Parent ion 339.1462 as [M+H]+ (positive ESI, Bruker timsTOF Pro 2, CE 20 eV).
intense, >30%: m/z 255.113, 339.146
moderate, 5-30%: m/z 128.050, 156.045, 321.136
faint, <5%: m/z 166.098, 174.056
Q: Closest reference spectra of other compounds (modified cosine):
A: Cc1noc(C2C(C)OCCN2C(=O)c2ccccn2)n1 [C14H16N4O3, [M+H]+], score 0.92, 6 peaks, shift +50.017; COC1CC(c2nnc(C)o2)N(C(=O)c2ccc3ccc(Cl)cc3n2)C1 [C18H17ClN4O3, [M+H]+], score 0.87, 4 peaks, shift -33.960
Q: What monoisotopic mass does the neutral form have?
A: 338.1379
Q: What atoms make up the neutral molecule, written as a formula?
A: C18H18N4O3
Q: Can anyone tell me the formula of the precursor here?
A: C18H19N4O3+
Q: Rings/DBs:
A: 12
Q: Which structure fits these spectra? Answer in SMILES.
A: Cc1noc(C2C(C)OCCN2C(=O)c2ccc3ccccc3n2)n1
Q: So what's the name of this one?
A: 2-[(2R,3S)-2-methyl-3-(3-methyl-1,2,4-oxadiazol-5-yl)morpholine-4-carbonyl]quinoline
